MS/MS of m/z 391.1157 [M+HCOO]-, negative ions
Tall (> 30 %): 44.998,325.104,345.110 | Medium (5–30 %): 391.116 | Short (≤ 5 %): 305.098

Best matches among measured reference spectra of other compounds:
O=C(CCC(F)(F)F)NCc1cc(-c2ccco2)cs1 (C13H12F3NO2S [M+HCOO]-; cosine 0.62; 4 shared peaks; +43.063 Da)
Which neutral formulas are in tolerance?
C12H21F3N2O4S (+0.2 ppm), C13H25F2O4PS (-1.2 ppm), C16H23ClO6 (-2.4 ppm), C16H27O2PS2 (-4.4 ppm), C11H19FN8S2 (+4.9 ppm); 45 CHNOPSFCl formulas within 5 ppm
Assigned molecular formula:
C12H21F3N2O4S
Formula, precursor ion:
C13H22F3N2O6S-
List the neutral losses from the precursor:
CH2O2 (formic acid from the adduct) to 345.110
Enter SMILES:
COC1(CNC(=O)CCC(F)(F)F)CCN(S(C)(=O)=O)CC1
Instrument:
Orbitrap ID-X
Collision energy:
NCE 15
